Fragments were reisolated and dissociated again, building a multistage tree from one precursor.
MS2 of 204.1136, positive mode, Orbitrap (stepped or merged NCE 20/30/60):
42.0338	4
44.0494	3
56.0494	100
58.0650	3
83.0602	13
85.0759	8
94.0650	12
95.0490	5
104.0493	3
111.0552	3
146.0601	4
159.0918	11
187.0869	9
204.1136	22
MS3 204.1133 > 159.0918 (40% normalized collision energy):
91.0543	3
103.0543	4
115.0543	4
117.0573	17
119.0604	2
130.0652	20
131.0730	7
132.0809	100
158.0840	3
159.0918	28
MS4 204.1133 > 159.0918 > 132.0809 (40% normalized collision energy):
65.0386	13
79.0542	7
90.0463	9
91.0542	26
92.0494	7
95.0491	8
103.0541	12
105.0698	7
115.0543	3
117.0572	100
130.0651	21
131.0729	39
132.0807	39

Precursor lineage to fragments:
C11H14N3O+ -(CH3NO)-> C10H11N2+ -(CHN)-> C9H10N+
Precursor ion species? [M+H]+. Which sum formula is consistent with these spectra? C11H13N3O. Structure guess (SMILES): Cc1c(N)c(=O)n(-c2ccccc2)n1C. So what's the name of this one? 4-Aminoantipyrine.
